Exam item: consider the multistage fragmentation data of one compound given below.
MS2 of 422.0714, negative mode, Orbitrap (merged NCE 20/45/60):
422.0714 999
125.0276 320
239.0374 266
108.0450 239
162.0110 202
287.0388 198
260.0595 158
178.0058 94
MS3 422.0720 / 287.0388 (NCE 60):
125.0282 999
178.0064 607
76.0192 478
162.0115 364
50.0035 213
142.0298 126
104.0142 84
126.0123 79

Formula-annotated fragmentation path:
C22H14ClFN3O3-, minus C7H5NO2 gives C15H9ClFN2O-
Adduct	[M-H]-
Formula	C22H15ClFN3O3
Smiles	Cc1ccc(C(=O)Nc2ccc(Oc3ccnc4cc(Cl)ccc34)c(F)c2)c(=O)[nH]1
